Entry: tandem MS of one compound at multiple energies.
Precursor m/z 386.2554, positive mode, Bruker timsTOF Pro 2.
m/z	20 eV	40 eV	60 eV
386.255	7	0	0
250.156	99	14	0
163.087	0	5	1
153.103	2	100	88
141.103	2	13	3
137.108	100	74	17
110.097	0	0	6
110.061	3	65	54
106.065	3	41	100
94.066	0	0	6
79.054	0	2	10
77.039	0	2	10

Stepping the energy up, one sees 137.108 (C8H13N2+) lose its lead to 106.065 (C7H8N+).
1. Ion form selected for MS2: [M+H]+
2. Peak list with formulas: 250.156 C13H20N3O2+, 153.103 C8H13N2O+, 141.103 C7H13N2O+, 137.108 C8H13N2+, 110.061 C6H8NO+, 106.065 C7H8N+, 79.054 C6H7+
3. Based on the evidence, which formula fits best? C21H31N5O2
4. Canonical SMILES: Cc1ccc(CN(C)C(=O)NCC2CCN(Cc3nc(C)c(C)o3)CC2)nc1
